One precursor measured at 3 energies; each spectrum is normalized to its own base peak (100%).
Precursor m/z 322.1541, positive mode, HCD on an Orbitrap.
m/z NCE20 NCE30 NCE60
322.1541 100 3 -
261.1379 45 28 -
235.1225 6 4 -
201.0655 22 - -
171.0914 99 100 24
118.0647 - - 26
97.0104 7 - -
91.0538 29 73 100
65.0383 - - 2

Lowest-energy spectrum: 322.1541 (C19H20N3O2+) on top. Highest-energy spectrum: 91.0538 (C7H7+) on top.
Adduct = [M+H]+
Fragments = 201.0655 C11H9N2O2+, 171.0914 C11H11N2+, 118.0647 C8H8N+, 91.0538 C7H7+
Formula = C19H19N3O2
Smiles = c1cccc(-c2cnc(C(C)NC(=O)OCc3ccccc3)[nH]2)c1
